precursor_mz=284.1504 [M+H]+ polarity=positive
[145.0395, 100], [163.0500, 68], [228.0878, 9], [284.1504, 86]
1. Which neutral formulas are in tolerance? C11H22FNO6 (0.0 ppm), C15H17N5O (-0.7 ppm), C14H21NO5 (+4.1 ppm), C12H18FN5O2 (-4.7 ppm); 9 CHNOPSFCl formulas within 5 ppm
2. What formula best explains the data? C15H17N5O
3. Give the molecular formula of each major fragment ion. 228.0878 C11H10N5O+, 145.0395 C8H5N2O+
4. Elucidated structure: CC(C)Cn1cc(NC(=O)c2ncn3ccccc23)cn1
5. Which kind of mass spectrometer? Orbitrap ID-X
6. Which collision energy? 20% (normalized)
